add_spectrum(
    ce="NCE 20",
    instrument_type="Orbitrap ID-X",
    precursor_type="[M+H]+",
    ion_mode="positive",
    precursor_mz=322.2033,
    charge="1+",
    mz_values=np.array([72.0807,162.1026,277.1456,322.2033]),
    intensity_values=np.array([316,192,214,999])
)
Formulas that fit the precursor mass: C16H24FN5O (-1.4 ppm), C19H23N5 (+2.1 ppm), C11H24F5N5 (+2.6 ppm); 8 CHNOPSFCl formulas within 5 ppm. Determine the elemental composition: C19H23N5. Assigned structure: CC(C)c1cc(NCCN(C)C)n2c(nc3ccccc32)c1C#N.
